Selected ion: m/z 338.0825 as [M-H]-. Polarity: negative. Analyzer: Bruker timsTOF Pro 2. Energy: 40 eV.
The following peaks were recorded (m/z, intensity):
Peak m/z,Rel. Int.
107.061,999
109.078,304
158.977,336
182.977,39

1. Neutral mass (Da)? 339.0905
2. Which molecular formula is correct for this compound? C16H19Cl2N3O
3. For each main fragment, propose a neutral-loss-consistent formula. 182.977 C9H5Cl2-; 158.977 C7H5Cl2-; 109.078 C6H9N2-; 107.061 C6H7N2-
4. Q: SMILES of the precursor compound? C(=O)(NCCCc1ccc(Cl)c(Cl)c1)N1CCC(C#N)CC1
